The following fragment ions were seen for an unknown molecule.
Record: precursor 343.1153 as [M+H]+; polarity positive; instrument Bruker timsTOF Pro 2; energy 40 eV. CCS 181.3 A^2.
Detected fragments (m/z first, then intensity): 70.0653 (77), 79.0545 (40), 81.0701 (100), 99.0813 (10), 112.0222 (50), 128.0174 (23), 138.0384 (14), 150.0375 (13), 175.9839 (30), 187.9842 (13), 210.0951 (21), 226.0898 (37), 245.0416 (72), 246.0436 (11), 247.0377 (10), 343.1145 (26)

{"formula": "C15H22N2O3S2", "smiles": "O=S(=O)(c1ccc(SCC2CCCCO2)nc1)N1CCCC1"}
